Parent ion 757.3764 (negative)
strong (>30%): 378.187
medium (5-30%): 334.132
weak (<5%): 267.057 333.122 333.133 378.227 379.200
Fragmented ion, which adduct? [2M-H]-. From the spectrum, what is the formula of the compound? C19H29N3O3S. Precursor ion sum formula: C38H57N6O6S2-. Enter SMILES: CN(C)C(=O)C1CCCC(NC2CCCc3ccc(S(N)(=O)=O)cc32)C1. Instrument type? Bruker timsTOF Pro 2. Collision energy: 20/40/60 eV combined. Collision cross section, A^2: 266.5.
